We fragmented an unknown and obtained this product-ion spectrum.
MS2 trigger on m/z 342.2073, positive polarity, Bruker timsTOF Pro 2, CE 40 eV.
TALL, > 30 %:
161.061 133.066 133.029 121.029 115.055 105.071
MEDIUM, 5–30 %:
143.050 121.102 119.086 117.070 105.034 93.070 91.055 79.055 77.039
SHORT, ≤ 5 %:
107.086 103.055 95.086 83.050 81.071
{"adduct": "[M+H]+", "diagnostic_ions": "77.039 = phenyl", "formula": "C21H27NO3", "rdbe": "9", "smiles": "O=C(c1ccccc1OC1CC1)N1CC2(CCC2)C1C1CCOCC1"}
